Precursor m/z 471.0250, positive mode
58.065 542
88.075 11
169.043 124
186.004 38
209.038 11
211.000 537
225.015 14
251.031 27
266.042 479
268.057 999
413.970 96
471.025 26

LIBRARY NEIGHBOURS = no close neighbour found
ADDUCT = [M+H]+
FORMULA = C16H19BrN6O2S2
FRAGMENTS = 268.057 C11H14N3OS2+; 211.000 C8H7N2OS2+; 58.065 C3H8N+
SMILES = CCN1CCc2c(sc(NC(=S)NC(=O)c3c(Br)cnn3C)c2C(N)=O)C1
INSTRUMENT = Orbitrap ID-X
COLLISION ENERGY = NCE 20%
